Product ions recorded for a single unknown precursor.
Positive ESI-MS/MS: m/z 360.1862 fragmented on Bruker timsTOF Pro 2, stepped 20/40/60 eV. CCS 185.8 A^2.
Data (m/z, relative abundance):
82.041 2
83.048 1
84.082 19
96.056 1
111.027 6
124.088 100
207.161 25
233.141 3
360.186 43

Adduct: [M+H]+
Precursor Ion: C18H26N5OS+
Formula: C18H25N5OS
Smiles: Cc1csc(CNC(=O)N2CCCCC2c2nnc3n2CCCC3)c1
